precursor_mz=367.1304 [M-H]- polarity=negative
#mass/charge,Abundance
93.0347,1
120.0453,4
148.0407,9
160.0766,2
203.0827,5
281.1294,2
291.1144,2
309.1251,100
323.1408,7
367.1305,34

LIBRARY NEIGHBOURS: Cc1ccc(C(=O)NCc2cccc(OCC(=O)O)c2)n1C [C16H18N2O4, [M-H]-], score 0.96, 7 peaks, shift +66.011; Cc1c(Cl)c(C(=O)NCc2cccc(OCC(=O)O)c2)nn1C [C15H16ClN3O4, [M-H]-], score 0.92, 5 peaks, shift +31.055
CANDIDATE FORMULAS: C11H22F2N8S2 (0.0 ppm), C20H20N2O5 (+1.2 ppm), C14H26Cl2N4O3 (-1.4 ppm), C13H17F5N6O (-2.0 ppm), C16H27F2O3PS (-2.7 ppm); 105 CHNOPSFCl formulas within 10 ppm
FORMULA: C20H20N2O5
FRAGMENTS: 323.1408 C19H19N2O3-; 309.1251 C18H17N2O3-; 203.0827 C11H11N2O2-; 148.0407 C8H6NO2-; 120.0453 C7H6NO-
SMILES: O=C(O)COc1cccc(CNC(=O)c2ccc(N3CCCC3=O)cc2)c1
NAME: 2-[3-({[4-(2-oxopyrrolidin-1-yl)phenyl]formamido}methyl)phenoxy]acetic acid
INSTRUMENT: Bruker timsTOF Pro 2
COLLISION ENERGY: stepped 20/40/60 eV
CCS: 193.6
